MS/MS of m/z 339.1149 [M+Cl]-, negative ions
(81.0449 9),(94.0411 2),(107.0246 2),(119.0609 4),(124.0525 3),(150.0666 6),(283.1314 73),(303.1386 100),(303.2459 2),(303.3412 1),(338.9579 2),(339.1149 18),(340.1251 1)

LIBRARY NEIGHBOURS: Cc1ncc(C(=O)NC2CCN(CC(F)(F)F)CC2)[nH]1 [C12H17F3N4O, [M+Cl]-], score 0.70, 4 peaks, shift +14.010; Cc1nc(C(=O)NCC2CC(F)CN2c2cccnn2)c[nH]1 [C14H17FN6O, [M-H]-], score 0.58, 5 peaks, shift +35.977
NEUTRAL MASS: 304.1448
CANDIDATE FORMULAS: C11H18F2N6O2 (-1.4 ppm), C14H17FN6O (+2.3 ppm), C21H20O2 (-2.7 ppm), C19H19F3 (+5.3 ppm), C11H23F3N2O2S (+7.4 ppm); 30 CHNOPSFCl formulas within 10 ppm
FORMULA: C14H17FN6O
FRAGMENTS: 303.1386 C14H16FN6O-; 283.1314 C14H15N6O-; 150.0666 C7H8N3O-; 124.0525 C5H6N3O-; 119.0609 C7H7N2-; 81.0449 C4H5N2-
NEUTRAL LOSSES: ClH (hydrogen chloride) to 303.1386
RDBE: 9
GROUPS: amide; pyrrolidine; pyrazole
SMILES: O=C(Cc1ccn[nH]1)NCC1CC(F)CN1c1cccnn1
INSTRUMENT: Bruker timsTOF Pro 2
COLLISION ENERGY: 20/40/60 eV combined
CCS: 185.6
